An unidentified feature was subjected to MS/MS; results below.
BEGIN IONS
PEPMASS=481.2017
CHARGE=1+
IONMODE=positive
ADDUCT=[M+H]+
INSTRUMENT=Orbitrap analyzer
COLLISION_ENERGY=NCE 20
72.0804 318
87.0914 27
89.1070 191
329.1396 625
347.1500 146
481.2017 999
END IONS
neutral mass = 480.1944
precursor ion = C24H29N6O3S+
fragments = 329.1396 C20H17N4O+, 89.1070 C4H13N2+, 72.0804 C4H10N+
formula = C24H28N6O3S
smiles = Cc1cc2cc(Oc3ccnc(Nc4cccc(CS(=O)(=O)NCCN(C)C)c4)n3)ccc2[nH]1
name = Sulfatinib
